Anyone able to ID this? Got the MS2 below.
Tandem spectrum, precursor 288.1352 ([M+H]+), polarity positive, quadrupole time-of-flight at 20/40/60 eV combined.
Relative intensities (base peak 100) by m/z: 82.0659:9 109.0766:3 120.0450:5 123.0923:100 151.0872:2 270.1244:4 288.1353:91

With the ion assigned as [M+H]+, the free molecule has mass 288.1352 - 1.0073 = 287.1279.
10 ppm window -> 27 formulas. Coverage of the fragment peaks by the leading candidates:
C15H17N3O3 +3.2 ppm, 100%
C10H18ClN7O +6.2 ppm, 100%
C9H18N7O2P +6.8 ppm, 100%
Equal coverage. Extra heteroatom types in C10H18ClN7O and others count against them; C15H17N3O3 stands (+3.2 ppm, RDBE 9).
What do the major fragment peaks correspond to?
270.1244 C15H16N3O2+, loss of water (H2O)
123.0923 C7H11N2+, loss of C8H7NO3
120.0450 C7H6NO+, loss of C8H12N2O2
Matched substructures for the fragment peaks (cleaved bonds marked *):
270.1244 *C(=O)c1ccc(NC(=O)Cc2c(C)nn(C)c2C)cc1
123.0923 *Cc1c(C)nn(C)c1C
Here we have 4-[2-(1,3,5-trimethyl-1H-pyrazol-4-yl)acetamido]benzoic acid, C15H17N3O3, whose SMILES is Cc1nn(C)c(C)c1CC(=O)Nc1ccc(C(=O)O)cc1.
